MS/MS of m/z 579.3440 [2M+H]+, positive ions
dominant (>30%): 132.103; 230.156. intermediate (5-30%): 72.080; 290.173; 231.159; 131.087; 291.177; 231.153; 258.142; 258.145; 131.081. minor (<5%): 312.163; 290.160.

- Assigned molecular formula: C17H23NO3
- Informative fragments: 72.080 = valine immonium
- IHD? 7
- Groups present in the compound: ester; amide; methoxy; benzene ring
- Identify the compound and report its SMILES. COC(=O)C(NC(=O)Cc1ccc2c(c1)CCC2)C(C)C
- State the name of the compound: methyl 2-[2-(2,3-dihydro-1H-inden-5-yl)acetamido]-3-methylbutanoate
- Instrument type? Bruker timsTOF Pro 2
- Which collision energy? 40 eV
- CCS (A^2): 252.8
